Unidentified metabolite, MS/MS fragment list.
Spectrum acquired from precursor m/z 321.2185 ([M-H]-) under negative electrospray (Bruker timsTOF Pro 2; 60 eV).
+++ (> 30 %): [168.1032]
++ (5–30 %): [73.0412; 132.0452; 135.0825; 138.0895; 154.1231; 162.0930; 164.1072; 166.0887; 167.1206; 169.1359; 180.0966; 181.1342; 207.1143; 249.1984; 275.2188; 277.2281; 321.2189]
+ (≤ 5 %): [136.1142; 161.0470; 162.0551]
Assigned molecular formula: C18H30N2O3. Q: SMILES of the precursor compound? O=C(CN1C(C(=O)O)CC2CCCCC21)NC1CCCCCC1.
